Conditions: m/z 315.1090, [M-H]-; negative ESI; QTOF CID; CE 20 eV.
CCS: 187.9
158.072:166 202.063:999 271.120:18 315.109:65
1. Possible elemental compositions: C10H16F4N4O3 (+1.3 ppm), C15H16N4O4 (-2.8 ppm), C16H12N8 (-7.0 ppm); 51 CHNOPSFCl formulas within 10 ppm
2. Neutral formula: C15H16N4O4
3. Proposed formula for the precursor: C15H15N4O4-
4. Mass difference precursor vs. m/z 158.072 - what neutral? C6H7NO4
5. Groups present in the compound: carboxylic acid; amide; benzene ring; morpholine
6. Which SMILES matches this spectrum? Cc1cc(-n2cncn2)ccc1C(=O)N1CCOCC1C(=O)O
